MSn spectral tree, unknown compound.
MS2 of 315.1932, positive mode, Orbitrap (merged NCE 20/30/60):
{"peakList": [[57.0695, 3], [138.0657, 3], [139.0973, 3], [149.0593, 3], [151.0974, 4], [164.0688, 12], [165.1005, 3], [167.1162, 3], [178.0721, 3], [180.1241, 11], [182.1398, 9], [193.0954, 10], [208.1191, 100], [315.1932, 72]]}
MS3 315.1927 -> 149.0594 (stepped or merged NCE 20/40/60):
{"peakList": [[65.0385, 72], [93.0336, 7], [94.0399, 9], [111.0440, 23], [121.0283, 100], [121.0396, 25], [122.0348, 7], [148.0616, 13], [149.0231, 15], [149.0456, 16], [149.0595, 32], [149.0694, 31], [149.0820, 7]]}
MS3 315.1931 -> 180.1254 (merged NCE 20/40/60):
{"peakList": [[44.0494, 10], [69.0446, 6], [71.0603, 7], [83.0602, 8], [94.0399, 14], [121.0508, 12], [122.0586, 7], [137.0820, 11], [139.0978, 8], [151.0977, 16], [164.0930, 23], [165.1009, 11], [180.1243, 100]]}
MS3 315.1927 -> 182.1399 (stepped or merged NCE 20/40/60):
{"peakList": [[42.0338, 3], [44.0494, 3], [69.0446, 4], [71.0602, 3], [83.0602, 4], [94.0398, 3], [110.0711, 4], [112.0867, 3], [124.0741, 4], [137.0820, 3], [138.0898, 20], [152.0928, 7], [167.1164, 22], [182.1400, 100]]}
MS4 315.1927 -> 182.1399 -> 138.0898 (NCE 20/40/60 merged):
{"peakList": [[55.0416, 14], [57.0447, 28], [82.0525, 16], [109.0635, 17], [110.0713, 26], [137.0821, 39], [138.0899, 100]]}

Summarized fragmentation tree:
C16H23N6O+ -(C9H16N3)-> C7H7N3O+
C16H23N6O+ -(C8H9NO)-> C8H14N5+
C16H23N6O+ -(C8H7NO)-> C8H16N5+ -(C2H6N)-> C6H10N4+
{"adduct": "[M+H]+", "formula": "C16H22N6O", "smiles": "n1c(N(C)C)ncc(NC(=O)Nc2ccccc2C)c1N(C)C"}
